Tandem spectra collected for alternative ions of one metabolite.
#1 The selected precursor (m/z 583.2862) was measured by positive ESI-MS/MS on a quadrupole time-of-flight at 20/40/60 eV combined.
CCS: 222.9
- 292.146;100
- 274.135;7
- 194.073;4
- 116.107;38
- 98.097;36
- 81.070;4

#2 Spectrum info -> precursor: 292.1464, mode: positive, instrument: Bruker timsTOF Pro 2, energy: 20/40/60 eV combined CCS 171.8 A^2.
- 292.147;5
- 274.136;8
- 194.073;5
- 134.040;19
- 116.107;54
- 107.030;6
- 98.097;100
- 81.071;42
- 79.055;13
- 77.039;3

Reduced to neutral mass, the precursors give 291.1395 from 583.2862 as [2M+H]+, 291.1391 from 292.1464 as [M+H]+.
1. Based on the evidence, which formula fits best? C15H18FN3O2
2. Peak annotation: from the [M+H]+ precursor, 274.136 C15H17FN3O+; 134.040 C8H5FN+; 116.107 C6H14NO+; 98.097 C6H12N+; 81.071 C6H9+
3. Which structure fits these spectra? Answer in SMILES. c1(F)ccc(C#N)cc1CNC(=O)NC1CCCCC1O
